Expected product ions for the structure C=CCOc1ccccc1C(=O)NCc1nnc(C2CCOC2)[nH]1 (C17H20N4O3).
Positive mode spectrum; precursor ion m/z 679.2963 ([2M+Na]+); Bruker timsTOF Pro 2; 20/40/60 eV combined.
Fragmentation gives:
191.0897 6 C7H12N4NaO+
351.1430 100 C17H20N4NaO3+
Ion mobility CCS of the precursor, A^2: 236.7
